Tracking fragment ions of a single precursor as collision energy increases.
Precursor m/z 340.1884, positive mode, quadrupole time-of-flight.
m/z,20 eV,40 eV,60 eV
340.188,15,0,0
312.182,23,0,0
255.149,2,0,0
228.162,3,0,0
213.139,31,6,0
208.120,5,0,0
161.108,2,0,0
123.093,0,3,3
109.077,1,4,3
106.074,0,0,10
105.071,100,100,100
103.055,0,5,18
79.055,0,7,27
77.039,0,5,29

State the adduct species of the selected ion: [M+H]+
Peak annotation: 213.139 C14H17N2+, 105.071 C8H9+, 103.055 C8H7+, 79.055 C6H7+, 77.039 C6H5+
Identify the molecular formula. C17H21N7O
Proposed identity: 3-{3,5-dimethyl-1-[(4-methylphenyl)methyl]-1H-pyrazol-4-yl}-N-(1H-1,2,3,4-tetrazol-5-yl)propanamide
Structure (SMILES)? c1(Cn2nc(C)c(CCC(=O)Nc3nnn[nH]3)c2C)ccc(C)cc1
